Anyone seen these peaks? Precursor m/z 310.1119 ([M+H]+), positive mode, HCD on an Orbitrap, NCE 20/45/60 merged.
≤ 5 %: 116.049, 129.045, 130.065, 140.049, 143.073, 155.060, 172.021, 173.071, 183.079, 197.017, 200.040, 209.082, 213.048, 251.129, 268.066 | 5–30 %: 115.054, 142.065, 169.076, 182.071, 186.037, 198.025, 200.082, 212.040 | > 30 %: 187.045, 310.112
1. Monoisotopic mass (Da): 309.1048
2. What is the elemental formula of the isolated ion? C16H16N5S+
3. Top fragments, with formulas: 142.065 C10H8N+
4. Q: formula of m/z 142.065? C10H8N+
5. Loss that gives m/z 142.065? C6H8N4S
6. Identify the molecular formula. C16H15N5S
7. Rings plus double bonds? 12
8. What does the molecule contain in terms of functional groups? benzene ring; pyridine
9. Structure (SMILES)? Cc1cc(-c2nn3c(C(C)C)nnc3s2)c2ccccc2n1
